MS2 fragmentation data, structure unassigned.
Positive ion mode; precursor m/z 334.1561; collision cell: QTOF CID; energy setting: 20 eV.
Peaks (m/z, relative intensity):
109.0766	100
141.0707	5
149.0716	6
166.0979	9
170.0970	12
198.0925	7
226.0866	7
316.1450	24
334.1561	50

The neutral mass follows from [M+H]+ as 334.1561 - 1.0073 = 333.1488 Da.
Mass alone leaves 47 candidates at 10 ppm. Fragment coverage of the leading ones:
C20H19N3O2 +3.3 ppm, 100%
C10H17F2N9O2 +4.5 ppm, 100%
C13H16FN9O +7.9 ppm, 100%
Rather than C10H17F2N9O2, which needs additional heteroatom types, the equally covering C20H19N3O2 is selected (+3.3 ppm, RDBE 13).
Interpretation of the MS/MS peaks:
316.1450 C20H18N3O+, loss of water (H2O)
226.0866 C14H12NO2+, loss of C6H8N2
198.0925 C13H12NO+, loss of C7H8N2O
170.0970 C12H12N+, loss of C8H8N2O2
166.0979 C8H12N3O+, loss of C12H8O
149.0716 C8H9N2O+, loss of C12H11NO
109.0766 C6H9N2+, loss of C14H11NO2
Substructure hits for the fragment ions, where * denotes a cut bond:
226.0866 *C(=O)CNC(=O)Cc1cccc2ccccc12
198.0925 *CNC(=O)Cc1cccc2ccccc12
166.0979 *NCC(=O)Nc1cc(C)ccn1
149.0716 *CC(=O)Nc1cc(C)ccn1
With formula C20H19N3O2, the structure that explains the spectrum is Cc1ccnc(NC(=O)CNC(=O)Cc2cccc3ccccc23)c1.
